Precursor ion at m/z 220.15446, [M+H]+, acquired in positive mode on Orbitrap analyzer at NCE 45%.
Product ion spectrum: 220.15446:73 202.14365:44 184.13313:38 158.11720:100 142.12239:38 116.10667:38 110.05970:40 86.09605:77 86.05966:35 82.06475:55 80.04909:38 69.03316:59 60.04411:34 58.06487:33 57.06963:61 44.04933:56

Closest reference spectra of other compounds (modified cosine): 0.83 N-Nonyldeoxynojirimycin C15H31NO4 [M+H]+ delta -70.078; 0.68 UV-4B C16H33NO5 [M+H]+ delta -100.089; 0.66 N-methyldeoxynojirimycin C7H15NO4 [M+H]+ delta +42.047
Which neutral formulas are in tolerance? C10H21NO4 (+0.6 ppm)
Provide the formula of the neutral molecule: C10H21NO4
Calculate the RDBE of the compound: 1
Present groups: alcohol; tertiary amine; piperidine
Write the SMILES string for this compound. CCCCN1CC(O)C(O)C(O)C1CO
Proper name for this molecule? Miglustat
